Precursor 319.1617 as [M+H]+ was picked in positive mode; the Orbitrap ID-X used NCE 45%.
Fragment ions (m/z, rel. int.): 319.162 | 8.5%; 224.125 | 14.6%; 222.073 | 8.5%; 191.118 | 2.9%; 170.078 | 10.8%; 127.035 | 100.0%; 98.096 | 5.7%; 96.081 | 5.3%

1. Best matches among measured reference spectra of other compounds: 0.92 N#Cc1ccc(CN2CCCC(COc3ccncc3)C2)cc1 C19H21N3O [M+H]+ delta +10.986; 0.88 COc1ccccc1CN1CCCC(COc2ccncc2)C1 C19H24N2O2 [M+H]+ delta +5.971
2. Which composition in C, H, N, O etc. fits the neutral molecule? C18H20F2N2O
3. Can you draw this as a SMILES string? Fc1cccc(F)c1CN1CCCC(COc2ccncc2)C1
